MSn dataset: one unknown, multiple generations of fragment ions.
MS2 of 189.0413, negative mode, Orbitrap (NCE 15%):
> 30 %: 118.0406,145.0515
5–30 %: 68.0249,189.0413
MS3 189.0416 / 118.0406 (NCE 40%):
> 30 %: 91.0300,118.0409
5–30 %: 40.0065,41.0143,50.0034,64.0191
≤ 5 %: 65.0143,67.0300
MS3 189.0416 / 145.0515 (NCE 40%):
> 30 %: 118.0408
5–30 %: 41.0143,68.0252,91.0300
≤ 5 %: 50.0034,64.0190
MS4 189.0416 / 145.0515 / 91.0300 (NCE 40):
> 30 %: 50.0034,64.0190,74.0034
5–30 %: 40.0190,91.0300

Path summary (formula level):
C8H5N4O2-, minus CO2 gives C7H5N4-, minus C2H2N2 gives C5H3N2-
ADDUCT	[M-H]-
FORMULA	C8H6N4O2
SMILES	O=C(O)c1ccnc(-n2cncn2)c1
